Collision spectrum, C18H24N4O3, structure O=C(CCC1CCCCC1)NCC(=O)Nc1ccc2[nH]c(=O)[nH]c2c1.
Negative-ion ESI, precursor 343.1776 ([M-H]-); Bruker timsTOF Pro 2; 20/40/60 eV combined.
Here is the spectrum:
120.057:4 147.044:10 148.052:61 158.035:3 174.030:2 194.119:5 205.073:86 343.178:100
